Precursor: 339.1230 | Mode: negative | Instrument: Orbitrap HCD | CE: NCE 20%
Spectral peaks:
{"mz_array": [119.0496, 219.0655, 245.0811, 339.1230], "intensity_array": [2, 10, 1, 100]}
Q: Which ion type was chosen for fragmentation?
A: [M-H]-
Q: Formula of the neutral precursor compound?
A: C20H20O5
Q: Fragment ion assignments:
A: 219.0655 C12H11O4-
Q: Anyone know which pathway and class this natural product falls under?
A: Shikimates and Phenylpropanoids > Flavonoids > Flavanones
Q: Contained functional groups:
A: ketone; phenol; benzene ring; prenyl
Q: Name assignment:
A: 8-Prenylnaringenin
Q: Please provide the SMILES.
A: c1cc(O)ccc1C1CC(=O)c2c(O)cc(O)c(CC=C(C)C)c2O1
Q: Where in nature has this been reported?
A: Humulus lupulus, Sophora tomentosa and others
